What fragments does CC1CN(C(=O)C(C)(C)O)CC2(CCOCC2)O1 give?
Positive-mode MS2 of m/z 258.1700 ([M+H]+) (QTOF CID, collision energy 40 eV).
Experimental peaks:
30-100%	97.065 [C6H9O+]	212.164 [C12H22NO2+]	98.097 [C6H12N+]
5-30%	67.054 [C5H7+]	172.134 [C9H18NO2+]	124.113 [C8H14N+]	77.038 [C6H5+]	69.070 [C5H9+]	79.054 [C6H7+]	154.126	111.069 [C6H9NO+]	94.065 [C6H8N+]
CCS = 157.0
